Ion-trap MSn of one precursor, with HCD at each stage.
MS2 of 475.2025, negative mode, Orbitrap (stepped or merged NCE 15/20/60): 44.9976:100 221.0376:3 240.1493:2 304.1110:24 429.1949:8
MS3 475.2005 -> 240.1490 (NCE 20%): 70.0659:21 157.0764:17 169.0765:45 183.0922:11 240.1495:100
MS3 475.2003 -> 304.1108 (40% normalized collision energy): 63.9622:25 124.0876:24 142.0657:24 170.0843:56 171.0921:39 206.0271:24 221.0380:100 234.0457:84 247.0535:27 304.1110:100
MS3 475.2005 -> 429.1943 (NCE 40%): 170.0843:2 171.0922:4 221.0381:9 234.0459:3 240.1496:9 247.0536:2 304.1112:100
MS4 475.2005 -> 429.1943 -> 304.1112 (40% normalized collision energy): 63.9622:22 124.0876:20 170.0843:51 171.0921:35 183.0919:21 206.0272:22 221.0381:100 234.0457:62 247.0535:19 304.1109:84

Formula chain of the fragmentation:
C23H31N4O5S- -(C8H13NO5S)-> C15H18N3-
C23H31N4O5S- -(C8H13NO3)-> C15H18N3O2S-
C23H31N4O5S- -(CH2O2)-> C22H29N4O3S- -(C7H11NO)-> C15H18N3O2S-
adduct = [M+HCOO]-
formula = C22H30N4O3S
smiles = C1CN(C(=O)NC2CCCCC2)CCCN1C1=NS(=O)(=O)C(c2ccccc2)=C1C
name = N-CYCLOHEXYL-4-(4-METHYL-1,1-DIOXIDO-5-PHENYL-3-ISOTHIAZOLYL)-1,4-DIAZEPANE-1-CARBOXAMIDE
